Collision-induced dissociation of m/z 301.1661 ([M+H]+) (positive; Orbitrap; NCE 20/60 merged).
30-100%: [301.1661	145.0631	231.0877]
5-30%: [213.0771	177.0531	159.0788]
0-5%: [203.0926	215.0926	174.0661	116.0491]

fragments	231.0877 C11H11N4O2+; 213.0771 C11H9N4O+; 203.0926 C10H11N4O+; 145.0631 C8H7N3+
formula	C16H20N4O2
rdbe	9
smiles	CCC1(C)COCCN1C(=O)c1ccc(-n2cnnc2)cc1
